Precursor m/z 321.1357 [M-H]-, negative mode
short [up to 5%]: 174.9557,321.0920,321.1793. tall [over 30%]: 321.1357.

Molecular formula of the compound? C18H18N4O2. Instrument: Orbitrap ID-X. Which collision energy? NCE 20%.
